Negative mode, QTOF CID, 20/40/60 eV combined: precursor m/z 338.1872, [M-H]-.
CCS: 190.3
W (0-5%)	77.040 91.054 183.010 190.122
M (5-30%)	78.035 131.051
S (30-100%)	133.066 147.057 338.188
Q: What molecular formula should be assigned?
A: C20H25N3O2
Q: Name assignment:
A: 2-(2-phenylethyl)-N-[1-(pyridin-4-yl)ethyl]morpholine-4-carboxamide
Q: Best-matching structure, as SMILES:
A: CC(NC(=O)N1CCOC(CCc2ccccc2)C1)c1ccncc1
